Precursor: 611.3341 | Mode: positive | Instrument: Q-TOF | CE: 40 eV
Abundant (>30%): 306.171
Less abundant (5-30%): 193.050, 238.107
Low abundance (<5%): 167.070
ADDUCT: [2M+H]+
FORMULA: C17H23NO4
FRAGMENTS: 306.171 C17H24NO4+, 238.107 C12H16NO4+, 193.050 C10H9O4+
RDBE: 7
SMILES: CCN(C(=O)c1cc(OC)c2c(c1)OCCO2)C1CCCC1
